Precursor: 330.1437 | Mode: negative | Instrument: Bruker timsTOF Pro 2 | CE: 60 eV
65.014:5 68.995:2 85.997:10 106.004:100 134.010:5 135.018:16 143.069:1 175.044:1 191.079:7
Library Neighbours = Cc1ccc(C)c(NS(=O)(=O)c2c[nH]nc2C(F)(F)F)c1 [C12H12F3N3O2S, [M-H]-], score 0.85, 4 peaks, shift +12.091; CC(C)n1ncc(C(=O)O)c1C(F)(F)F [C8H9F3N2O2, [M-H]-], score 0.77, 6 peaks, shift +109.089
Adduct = [M-H]-
Neutral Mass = 331.1508
Formula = C15H20F3N3O2
Fragments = 191.079 C8H10F3N2-, 135.018 C4H2F3N2-, 134.010 C4HF3N2-
Smiles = C(O)C1C=CC(NC(=O)c2cnn(C(C)(C)C)c2C(F)(F)F)C1
